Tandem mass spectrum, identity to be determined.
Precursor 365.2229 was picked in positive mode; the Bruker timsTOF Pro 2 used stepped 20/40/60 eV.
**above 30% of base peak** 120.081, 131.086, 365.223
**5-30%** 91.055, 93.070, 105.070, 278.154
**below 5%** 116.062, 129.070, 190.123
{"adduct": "[M+H]+", "formula": "C23H28N2O2", "name": "N-({2-[(morpholin-4-yl)methyl]phenyl}methyl)-1,2,3,4-tetrahydronaphthalene-1-carboxamide", "smiles": "O=C(NCc1ccccc1CN1CCOCC1)C1CCCc2ccccc21"}
